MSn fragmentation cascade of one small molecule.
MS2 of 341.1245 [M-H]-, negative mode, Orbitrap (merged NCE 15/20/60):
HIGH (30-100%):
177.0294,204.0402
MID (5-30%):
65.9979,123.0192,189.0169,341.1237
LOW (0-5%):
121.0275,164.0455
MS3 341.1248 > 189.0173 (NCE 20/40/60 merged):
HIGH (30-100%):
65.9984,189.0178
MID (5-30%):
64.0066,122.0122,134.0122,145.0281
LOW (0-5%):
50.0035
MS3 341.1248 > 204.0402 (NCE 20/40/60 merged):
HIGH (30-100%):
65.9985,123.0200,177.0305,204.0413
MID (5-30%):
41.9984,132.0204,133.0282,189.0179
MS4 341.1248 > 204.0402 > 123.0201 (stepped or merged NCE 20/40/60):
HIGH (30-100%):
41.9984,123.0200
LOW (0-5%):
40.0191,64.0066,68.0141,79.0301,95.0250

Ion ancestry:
C17H17N4O4- -(C9H14NO)-> C8H3N3O3-
C17H17N4O4- -(C8H11NO)-> C9H6N3O3-
- Best-fit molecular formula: C17H18N4O4
- What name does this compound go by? 2-{3,6-DIMETHYL-4-OXO-4H,5H-[1,2]OXAZOLO[5,4-D]PYRIMIDIN-5-YL}-N-(4-ETHOXYPHENYL)ACETAMIDE
- Compound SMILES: CCOc1ccc(NC(=O)Cn2c(C)nc3onc(C)c3c2=O)cc1
